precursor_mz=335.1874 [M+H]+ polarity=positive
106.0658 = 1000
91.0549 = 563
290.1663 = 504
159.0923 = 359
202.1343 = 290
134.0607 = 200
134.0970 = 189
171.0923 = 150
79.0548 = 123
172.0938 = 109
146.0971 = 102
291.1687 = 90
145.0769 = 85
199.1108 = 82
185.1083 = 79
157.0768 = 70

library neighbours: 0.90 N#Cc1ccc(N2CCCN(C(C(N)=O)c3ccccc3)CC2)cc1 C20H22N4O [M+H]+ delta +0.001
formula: C20H22N4O
neutral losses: CH3NO (formamide (or NH3 + CO)) to 290.1663
rdbe: 12
smiles: c1(C#N)ccccc1N1CCCN(C(C(N)=O)c2ccccc2)CC1
instrument: Bruker timsTOF Pro 2
collision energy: 40 eV
ccs: 175.3
